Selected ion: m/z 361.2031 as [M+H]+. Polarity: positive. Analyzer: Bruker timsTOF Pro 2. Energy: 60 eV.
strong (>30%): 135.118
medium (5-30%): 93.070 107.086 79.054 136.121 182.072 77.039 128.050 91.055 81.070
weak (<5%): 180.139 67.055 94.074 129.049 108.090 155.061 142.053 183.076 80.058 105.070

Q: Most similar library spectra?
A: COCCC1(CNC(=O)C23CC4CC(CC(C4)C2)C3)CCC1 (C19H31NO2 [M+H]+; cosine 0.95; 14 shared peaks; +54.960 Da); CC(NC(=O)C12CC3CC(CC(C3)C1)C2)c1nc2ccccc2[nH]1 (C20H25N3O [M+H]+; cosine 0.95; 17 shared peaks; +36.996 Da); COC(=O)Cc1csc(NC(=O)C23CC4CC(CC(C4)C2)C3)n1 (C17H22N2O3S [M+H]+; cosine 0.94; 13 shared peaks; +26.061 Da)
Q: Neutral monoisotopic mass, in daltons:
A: 360.1950
Q: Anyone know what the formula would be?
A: C22H24N4O
Q: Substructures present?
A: amide, nitrile, benzene ring, imidazole
Q: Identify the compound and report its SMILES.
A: C1C2CC3CC(C2)CC1(C(=O)NCc1nc(-c2cccc(C#N)c2)c[nH]1)C3
